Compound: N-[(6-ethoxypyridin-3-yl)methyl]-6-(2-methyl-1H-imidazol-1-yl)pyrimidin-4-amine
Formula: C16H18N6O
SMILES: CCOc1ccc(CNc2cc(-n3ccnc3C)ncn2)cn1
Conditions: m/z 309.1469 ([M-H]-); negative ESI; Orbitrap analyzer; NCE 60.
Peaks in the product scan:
- x=41.9981 y=36
- x=50.0031 y=39 = C3N-
- x=64.0061 y=23 = C3N2-
- x=65.0140 y=189 = C3HN2-
- x=76.0187 y=96 = C5H2N-
- x=81.0453 y=460 = C4H5N2-
- x=90.0092 y=49 = C4N3-
- x=92.0249 y=93 = C4H2N3-
- x=94.0293 y=290 = C5H4NO-
- x=106.0405 y=39 = C5H4N3-
- x=121.0402 y=183 = C6H5N2O-
- x=145.0400 y=43
- x=158.0465 y=319 = C7H4N5-
- x=159.0669 y=75 = C8H7N4-
- x=172.0623 y=183 = C8H6N5-
- x=174.0778 y=556 = C8H8N5-
- x=251.1043 y=83 = C13H11N6-
- x=252.0880 y=47 = C13H10N5O-
- x=279.0991 y=999 = C14H11N6O-
- x=281.1153 y=46 = C14H13N6O-
